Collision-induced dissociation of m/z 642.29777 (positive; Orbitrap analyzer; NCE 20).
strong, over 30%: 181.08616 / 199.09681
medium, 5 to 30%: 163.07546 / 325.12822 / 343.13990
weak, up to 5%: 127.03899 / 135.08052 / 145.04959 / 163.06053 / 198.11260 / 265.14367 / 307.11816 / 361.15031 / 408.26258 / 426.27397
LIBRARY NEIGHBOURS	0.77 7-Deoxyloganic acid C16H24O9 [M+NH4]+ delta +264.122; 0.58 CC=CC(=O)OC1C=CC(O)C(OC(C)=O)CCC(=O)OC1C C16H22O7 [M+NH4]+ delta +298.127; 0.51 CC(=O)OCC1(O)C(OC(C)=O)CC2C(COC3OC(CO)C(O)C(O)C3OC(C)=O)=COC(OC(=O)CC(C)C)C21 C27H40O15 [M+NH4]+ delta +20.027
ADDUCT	[M+NH4]+
NEUTRAL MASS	624.2629
FORMULA	C27H44O16
NP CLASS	Terpenoids > Monoterpenoids > Iridoids monoterpenoids
SMILES	CC(C)CC(=O)OC1OC=C(COC2OC(COC3OC(CO)C(O)C(O)C3O)C(O)C(O)C2O)C2CC(O)C(CO)C12
NAME	Kanokoside D
REPORTED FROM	Valeriana officinalis, Valeriana fauriei
